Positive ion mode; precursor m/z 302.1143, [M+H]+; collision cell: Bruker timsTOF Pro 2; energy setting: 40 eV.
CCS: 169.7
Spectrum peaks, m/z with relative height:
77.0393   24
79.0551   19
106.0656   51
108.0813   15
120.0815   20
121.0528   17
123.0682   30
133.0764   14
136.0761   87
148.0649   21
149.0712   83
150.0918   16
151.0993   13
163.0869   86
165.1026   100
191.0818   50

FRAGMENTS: 151.0993 C9H13NO+; 150.0918 C9H12NO+; 136.0761 C8H10NO+; 123.0682 C7H9NO+; 121.0528 C7H7NO+; 120.0815 C8H10N+; 108.0813 C7H10N+; 106.0656 C7H8N+
FORMULA: C15H15N3O4
RDBE: 10
SMILES: COc1c(C)cnc(Cn2nc(-c3ccco3)oc2=O)c1C
NAME: 5-(furan-2-yl)-3-[(4-methoxy-3,5-dimethylpyridin-2-yl)methyl]-2,3-dihydro-1,3,4-oxadiazol-2-one
